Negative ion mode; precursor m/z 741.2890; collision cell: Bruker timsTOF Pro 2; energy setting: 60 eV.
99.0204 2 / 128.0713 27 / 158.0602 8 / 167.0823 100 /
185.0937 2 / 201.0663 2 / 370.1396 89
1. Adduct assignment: [2M-H]-
2. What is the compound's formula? C19H21N3O5
3. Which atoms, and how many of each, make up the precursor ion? C38H41N6O10-
4. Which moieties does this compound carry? carboxylic acid; amide; benzene ring; piperidine; pyrimidine
5. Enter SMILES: O=C(O)C1CCCN(C(=O)Cn2c(=O)ccn(Cc3ccccc3)c2=O)C1
6. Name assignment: 1-[2-(3-benzyl-2,6-dioxo-1,2,3,6-tetrahydropyrimidin-1-yl)acetyl]piperidine-3-carboxylic acid
